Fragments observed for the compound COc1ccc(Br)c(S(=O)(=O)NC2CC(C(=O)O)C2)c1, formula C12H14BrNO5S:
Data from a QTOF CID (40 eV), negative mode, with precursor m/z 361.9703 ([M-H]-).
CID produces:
Strong (above 30% of base peak): 78.920 263.934 | Medium (5-30%): 77.965 142.881 | Weak (below 5%): 168.985 199.974 248.923
